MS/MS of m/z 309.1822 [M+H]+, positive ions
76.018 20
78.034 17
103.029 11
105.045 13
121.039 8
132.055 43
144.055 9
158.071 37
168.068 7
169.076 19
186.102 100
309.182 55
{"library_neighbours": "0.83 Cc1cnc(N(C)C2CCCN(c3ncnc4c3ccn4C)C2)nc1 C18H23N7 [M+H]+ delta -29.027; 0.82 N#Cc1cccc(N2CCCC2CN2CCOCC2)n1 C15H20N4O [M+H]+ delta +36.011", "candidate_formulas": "C17H20N6 (-0.1 ppm), C16H24N2O4 (+4.3 ppm), C16H24F4O (-4.6 ppm), C14H26F2N2OS (+5.0 ppm); 13 CHNOPSFCl formulas within 5 ppm", "formula": "C17H20N6", "smiles": "Cc1cnc(N(C)C2CCCN(c3ncccc3C#N)C2)nc1", "instrument": "Orbitrap ID-X, MSn scans merged into one pseudo-MS2", "collision_energy": "merged NCE 20/40/45/60"}
